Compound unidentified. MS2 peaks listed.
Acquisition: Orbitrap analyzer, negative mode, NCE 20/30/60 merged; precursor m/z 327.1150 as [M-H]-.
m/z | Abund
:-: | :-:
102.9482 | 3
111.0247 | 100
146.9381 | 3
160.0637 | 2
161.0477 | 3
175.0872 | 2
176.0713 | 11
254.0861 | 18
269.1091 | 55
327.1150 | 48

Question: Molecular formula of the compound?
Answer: C18H17FN2O3
Question: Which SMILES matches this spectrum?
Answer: CN1C(=O)CCc2cc(NC(=O)COc3ccc(F)cc3)ccc21
